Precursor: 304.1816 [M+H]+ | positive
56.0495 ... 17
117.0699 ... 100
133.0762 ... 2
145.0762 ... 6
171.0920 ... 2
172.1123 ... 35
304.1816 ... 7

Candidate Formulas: C9H24ClF2N7 (-2.2 ppm), C20H21N3 (+2.6 ppm), C12H22F5N3 (+3.1 ppm), C12H25N5O2S (+4.7 ppm), C14H23F2N3O2 (-5.0 ppm); 9 CHNOPSFCl formulas within 5 ppm
Formula: C20H21N3
Precursor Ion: C20H22N3+
Smiles: Cc1nc2ccccc2n1C1CN(C2Cc3ccccc3C2)C1
Instrument: Orbitrap ID-X
Collision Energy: NCE 30
